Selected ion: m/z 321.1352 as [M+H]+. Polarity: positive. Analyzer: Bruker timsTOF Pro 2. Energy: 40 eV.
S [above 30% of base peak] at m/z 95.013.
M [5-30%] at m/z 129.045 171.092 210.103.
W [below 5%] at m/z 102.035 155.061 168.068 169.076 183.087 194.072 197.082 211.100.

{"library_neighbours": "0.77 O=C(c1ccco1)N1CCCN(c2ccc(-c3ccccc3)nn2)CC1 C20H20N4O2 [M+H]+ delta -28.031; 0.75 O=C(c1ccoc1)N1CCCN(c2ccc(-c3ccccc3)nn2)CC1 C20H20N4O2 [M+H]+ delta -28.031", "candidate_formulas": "C18H16N4O2 (+1.9 ppm), C11H13FN10O (+6.7 ppm), C12H24ClF3N2S (-6.7 ppm); 51 CHNOPSFCl formulas within 10 ppm", "formula": "C18H16N4O2", "rdbe": "13", "smiles": "CCCc1c(NC(=O)c2ccco2)cnn1-c1cccc(C#N)c1"}
